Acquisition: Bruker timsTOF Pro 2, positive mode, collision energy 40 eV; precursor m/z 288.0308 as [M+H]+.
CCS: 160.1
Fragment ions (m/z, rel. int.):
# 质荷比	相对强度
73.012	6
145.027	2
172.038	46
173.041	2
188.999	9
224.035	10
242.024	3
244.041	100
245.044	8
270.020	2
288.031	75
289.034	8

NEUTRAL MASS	287.0228
PRECURSOR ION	C12H9F3NO2S+
FRAGMENTS	244.041 C11H9F3NS+
FORMULA	C12H8F3NO2S
RDBE	8
SMILES	Cc1nc(-c2ccc(C(F)(F)F)cc2)sc1C(=O)O
